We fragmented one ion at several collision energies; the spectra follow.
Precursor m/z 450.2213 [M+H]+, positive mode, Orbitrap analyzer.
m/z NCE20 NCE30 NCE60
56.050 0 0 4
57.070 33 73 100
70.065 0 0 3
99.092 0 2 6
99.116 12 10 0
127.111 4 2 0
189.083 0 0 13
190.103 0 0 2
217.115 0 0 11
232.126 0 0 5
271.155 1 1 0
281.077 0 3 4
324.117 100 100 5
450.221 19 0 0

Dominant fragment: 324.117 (C15H19FN3O2S+) at low energy, 57.070 (C4H9+) at high energy.
1. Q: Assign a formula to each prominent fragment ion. 324.117 C15H19FN3O2S+; 189.083 C11H10FN2+; 99.116 C7H15+; 57.070 C4H9+
2. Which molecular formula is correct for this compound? C23H32FN3O3S
3. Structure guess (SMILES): CCCC(CCC)C(=O)N1CCCN(C2=NS(=O)(=O)C(c3ccc(F)cc3)=C2C)CC1
4. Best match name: 1-{4-[5-(4-FLUOROPHENYL)-4-METHYL-1,1-DIOXIDO-3-ISOTHIAZOLYL]-1,4-DIAZEPAN-1-YL}-2-PROPYL-1-PENTANONE
